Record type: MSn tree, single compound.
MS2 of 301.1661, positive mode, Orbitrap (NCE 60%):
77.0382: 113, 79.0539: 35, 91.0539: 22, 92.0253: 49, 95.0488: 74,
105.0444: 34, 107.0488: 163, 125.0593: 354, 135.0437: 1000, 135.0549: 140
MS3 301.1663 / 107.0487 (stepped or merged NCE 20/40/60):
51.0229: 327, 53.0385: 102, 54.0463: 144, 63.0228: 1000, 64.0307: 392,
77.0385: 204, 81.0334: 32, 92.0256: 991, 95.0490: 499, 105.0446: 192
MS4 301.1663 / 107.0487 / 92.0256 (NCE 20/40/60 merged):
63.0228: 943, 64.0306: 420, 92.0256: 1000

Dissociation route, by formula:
C16H21N4O2+, minus C9H14N4O gives C7H7O+, minus CH3 gives C6H4O+
Adduct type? [M+H]+. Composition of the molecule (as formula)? C16H20N4O2. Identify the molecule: 7-(3-METHOXYBENZOYL)-3-(PROPAN-2-YL)-5H,6H,7H,8H-[1,2,4]TRIAZOLO[4,3-A]PYRAZINE. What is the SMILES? COc1cccc(C(=O)N2CCn3c(nnc3C(C)C)C2)c1.
